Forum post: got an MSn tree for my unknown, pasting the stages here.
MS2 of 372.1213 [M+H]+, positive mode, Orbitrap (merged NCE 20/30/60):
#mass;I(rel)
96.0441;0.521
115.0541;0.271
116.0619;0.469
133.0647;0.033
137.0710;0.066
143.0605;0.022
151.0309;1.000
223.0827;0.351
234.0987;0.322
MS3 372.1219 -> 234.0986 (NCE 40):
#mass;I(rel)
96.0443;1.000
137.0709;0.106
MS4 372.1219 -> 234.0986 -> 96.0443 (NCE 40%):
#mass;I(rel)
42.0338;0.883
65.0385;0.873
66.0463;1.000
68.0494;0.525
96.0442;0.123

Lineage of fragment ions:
C18H19ClN5O2+ -(C8H7Cl)-> C10H12N5O2+ -(C5H6N4O)-> C5H6NO+
- Which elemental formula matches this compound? C18H18ClN5O2
- Canonical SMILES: Cc1cc(Cn2nnc(C(=O)N3CCC3c3ccc(Cl)cc3)c2C)on1
